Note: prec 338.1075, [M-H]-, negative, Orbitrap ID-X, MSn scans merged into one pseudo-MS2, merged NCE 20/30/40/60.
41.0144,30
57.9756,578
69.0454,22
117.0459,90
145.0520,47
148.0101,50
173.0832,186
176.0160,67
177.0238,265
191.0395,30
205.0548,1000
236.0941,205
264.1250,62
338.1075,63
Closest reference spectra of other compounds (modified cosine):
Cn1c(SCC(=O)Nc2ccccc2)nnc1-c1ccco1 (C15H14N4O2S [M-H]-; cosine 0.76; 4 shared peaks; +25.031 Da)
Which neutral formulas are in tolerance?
C7H21ClF2N7O2P (-0.9 ppm), C14H15F2N5O3 (+1.4 ppm), C17H17N5OS (-1.8 ppm), C19H18ClN3O (+2.8 ppm), C9H16ClF2N9O (+3.9 ppm); 29 CHNOPSFCl formulas within 5 ppm
What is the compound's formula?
C17H17N5OS
Which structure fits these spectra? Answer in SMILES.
S(CC(=O)Nc1ccccc1)c1nnc(-c2cccnc2)n1CC
